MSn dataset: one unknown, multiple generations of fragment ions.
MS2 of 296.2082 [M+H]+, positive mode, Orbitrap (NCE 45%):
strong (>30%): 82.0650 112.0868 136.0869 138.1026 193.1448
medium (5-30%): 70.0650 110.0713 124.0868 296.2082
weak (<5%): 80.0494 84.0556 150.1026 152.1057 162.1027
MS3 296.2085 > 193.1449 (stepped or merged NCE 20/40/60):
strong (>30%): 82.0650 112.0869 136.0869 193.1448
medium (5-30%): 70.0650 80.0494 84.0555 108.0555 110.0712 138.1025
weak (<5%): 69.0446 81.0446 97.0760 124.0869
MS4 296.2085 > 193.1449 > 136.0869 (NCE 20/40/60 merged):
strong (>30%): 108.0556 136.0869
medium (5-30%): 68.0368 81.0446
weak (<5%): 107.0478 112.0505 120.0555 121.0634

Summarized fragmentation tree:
C14H26N5O2+ -(C4H9NO2)-> C10H17N4+ -(C3H7N)-> C7H10N3+
Formula	C14H25N5O2
Smiles	CCn1ccnc1N1CCN(CC(=O)NCCOC)CC1
